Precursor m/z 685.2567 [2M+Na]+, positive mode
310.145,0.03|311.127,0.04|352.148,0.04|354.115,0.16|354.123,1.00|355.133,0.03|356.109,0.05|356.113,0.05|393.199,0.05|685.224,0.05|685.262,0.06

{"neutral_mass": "331.1332", "formula": "C17H18FN3O3", "instrument": "Bruker timsTOF Pro 2", "collision_energy": "20 eV", "ccs": "248.6"}
